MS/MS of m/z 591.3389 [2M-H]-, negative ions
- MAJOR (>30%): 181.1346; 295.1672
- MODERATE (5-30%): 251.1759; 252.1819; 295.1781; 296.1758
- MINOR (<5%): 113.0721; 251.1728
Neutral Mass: 296.1736
Formula: C15H24N2O4
Precursor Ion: C30H47N4O8-
Fragments: 295.1672 C15H23N2O4-; 251.1759 C14H23N2O2-; 181.1346 C10H17N2O-; 113.0721 C5H9N2O-
Smiles: CCCC(=O)N1CCCC1C(=O)N1CCCC(C(=O)O)C1
Instrument: Bruker timsTOF Pro 2
Collision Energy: 20/40/60 eV combined
Ccs: 240.4
